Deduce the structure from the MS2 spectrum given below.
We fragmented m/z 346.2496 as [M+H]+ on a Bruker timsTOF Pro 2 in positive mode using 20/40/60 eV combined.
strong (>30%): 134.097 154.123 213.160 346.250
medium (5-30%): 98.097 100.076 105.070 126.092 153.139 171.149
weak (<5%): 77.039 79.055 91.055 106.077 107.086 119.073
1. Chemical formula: C20H31N3O2
2. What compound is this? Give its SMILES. Cc1cc(C)cc(NCCC(=O)NCCCN2CCCCCC2=O)c1
